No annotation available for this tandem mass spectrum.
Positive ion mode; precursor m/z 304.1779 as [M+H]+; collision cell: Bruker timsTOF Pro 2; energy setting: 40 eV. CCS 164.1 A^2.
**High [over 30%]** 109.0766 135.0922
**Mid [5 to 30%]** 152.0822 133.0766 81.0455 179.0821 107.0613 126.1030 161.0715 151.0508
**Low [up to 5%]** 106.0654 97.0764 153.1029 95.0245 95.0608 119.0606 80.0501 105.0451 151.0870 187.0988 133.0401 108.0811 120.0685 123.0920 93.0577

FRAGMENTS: 152.0822 C7H10N3O+; 135.0922 C8H11N2+; 109.0766 C6H9N2+
FORMULA: C15H21N5O2
SMILES: Cc1cc(CNC(=O)C2CCCOC2c2ccn[nH]2)n(C)n1
